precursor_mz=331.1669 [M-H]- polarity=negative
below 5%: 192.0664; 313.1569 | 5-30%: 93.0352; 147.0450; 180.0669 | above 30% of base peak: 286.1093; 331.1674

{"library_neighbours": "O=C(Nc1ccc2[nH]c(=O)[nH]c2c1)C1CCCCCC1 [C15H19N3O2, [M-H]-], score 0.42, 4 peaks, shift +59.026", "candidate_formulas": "C18H24N2O4 (+1.7 ppm), C16H21FN6O (-5.8 ppm), C18H27ClF2O (+7.0 ppm), C14H20N8O2 (+9.8 ppm); 35 CHNOPSFCl formulas within 10 ppm", "formula": "C18H24N2O4", "fragments": "286.1093 C16H16NO4-; 180.0669 C9H10NO3-; 147.0450 C9H7O2-; 93.0352 C6H5O-", "smiles": "c1ccc(O)c(CCC(=O)N2C(C(=O)N(C)C)CC3OCCC32)c1", "instrument": "Bruker timsTOF Pro 2", "collision_energy": "20 eV", "ccs": "175.3"}
